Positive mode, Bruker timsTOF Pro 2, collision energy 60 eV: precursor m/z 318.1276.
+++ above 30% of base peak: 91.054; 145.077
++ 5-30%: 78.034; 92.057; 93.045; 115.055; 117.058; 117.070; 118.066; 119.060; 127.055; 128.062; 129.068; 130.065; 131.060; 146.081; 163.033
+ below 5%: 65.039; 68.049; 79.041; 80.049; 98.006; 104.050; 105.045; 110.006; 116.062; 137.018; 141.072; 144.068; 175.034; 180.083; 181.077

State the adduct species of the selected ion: [M+H]+
Formula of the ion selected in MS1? C16H20N3O2S+
Annotation, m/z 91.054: C7H7+
Name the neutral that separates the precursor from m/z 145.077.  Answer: C7H11NO2S
Composition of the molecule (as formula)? C16H19N3O2S
Rings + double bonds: 9
Does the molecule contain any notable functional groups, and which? aniline nitrogen; sulfonamide; benzene ring; pyridine; pyrrolidine
Suggested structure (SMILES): c1cccc(CC2CCN(c3ncccc3S(N)(=O)=O)C2)c1
